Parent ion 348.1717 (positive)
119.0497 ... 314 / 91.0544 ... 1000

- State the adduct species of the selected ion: [M+H]+
- Formula: C21H21N3O2
- What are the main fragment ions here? 119.0497 C8H7O+; 91.0544 C7H7+
- What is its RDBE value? 13
- Resolved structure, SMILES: Cc1ccccc1C(=O)N1CCC(C(=O)Nc2cccc(C#N)c2)CC1
- Instrument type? Bruker timsTOF Pro 2
- Which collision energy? 60 eV
- Collision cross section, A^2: 192.0
